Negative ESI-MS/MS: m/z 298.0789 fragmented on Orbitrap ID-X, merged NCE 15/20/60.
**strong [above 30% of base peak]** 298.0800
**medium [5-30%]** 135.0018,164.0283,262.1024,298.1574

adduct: [M+Cl]-
candidate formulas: C7H16F3N3O4 (+0.8 ppm), C13H17N3OS (+1.0 ppm), C11H19FNO3P (+3.2 ppm), C10H18FN3O2S (-3.3 ppm), C8H12F3N7 (-4.3 ppm); 6 CHNOPSFCl formulas within 5 ppm
formula: C13H17N3OS
fragments: 262.1024 C13H16N3OS-; 164.0283 C7H6N3S-; 135.0018 C6H3N2S-
smiles: OC1(CNc2ncnc3sccc23)CCCCC1
